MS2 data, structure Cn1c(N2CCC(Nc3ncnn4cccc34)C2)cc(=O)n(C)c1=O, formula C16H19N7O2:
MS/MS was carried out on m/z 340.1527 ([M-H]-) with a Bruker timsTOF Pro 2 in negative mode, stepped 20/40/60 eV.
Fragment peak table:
BEGIN PEAKS
[91.031] 61
[131.036] 4
[132.057] 17
[133.053] 47
[154.062] 9
[173.083] 31
[178.062] 4
[340.154] 100
END PEAKS
